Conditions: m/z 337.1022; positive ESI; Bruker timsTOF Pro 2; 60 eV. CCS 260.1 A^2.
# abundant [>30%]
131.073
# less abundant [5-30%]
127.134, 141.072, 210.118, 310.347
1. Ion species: [M+H]+
2. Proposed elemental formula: C16H17FN2O3S
3. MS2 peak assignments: 131.073 C9H9N+
4. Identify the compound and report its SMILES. COc1cc(F)ccc1S(=O)(=O)NC1Cc2ccccc2C1N
5. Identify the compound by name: N-[(1R,2R)-1-amino-2,3-dihydro-1H-inden-2-yl]-4-fluoro-2-methoxybenzene-1-sulfonamide
